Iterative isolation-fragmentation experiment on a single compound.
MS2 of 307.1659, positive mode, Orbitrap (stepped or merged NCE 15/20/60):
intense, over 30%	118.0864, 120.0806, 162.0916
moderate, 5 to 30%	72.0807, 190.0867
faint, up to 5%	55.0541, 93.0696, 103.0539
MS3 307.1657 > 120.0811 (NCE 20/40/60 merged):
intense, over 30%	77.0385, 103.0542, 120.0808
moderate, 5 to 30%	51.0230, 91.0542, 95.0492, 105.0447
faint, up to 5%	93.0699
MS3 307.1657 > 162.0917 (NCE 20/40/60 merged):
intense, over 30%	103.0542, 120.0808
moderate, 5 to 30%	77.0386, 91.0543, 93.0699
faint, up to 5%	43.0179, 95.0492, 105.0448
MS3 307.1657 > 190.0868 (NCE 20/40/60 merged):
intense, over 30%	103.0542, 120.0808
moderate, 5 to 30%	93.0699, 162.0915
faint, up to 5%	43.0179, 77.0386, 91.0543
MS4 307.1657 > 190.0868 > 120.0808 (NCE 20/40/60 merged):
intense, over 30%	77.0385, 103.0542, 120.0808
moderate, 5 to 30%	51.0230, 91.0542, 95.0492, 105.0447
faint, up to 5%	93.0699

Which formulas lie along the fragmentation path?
C16H23N2O4+ -(C8H13NO4)-> C8H10N+
C16H23N2O4+ -(C6H11NO3)-> C10H12NO+
C16H23N2O4+ -(C5H11NO2)-> C11H12NO2+ -(C3H2O2)-> C8H10N+
How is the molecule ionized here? [M+H]+
What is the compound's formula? C16H22N2O4
Assign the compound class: Carboxylic acids and derivatives / Amino acids, peptides, and analogues
Compound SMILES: CC(=O)NC(Cc1ccccc1)C(=O)NC(C(=O)O)C(C)C
What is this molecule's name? acetyl-phenylalanylvaline
